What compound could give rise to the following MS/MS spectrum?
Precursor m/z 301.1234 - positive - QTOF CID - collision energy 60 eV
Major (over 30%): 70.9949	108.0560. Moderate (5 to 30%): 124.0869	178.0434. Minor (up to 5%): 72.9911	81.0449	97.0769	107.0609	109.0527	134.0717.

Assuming [M+H]+, what neutral mass results? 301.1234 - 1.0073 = 300.1161 Da.
Accurate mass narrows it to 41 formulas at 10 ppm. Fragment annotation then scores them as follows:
C14H16N6S +1.4 ppm, 99%
C13H21ClN4S -4.7 ppm, 99%
C13H20N2O4S +5.8 ppm, 100%
Candidate C14H16N6S preferred (+1.4 ppm, RDBE 10); candidates such as C13H20N2O4S achieve the same coverage only with more heteroatom kinds.
Reading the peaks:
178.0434 C8H8N3S+, loss of C6H9N3
134.0717 C7H8N3+, loss of C7H9N3S
124.0869 C6H10N3+, loss of C8H7N3S
108.0560 C5H6N3+, loss of C9H11N3S
81.0449 C4H5N2+, loss of C10H12N4S
Fragmentation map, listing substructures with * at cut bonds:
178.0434 *Cc1csc(-c2ccn(C)n2)n1
134.0717 *CNc1cc(CC)ncn1
124.0869 *Nc1cc(CC)ncn1
81.0449 *c1ccn(C)n1
The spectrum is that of 6-ethyl-N-{[2-(1-methyl-1H-pyrazol-3-yl)-1,3-thiazol-4-yl]methyl}pyrimidin-4-amine, C14H16N6S, SMILES CCc1cc(NCc2csc(-c3ccn(C)n3)n2)ncn1.
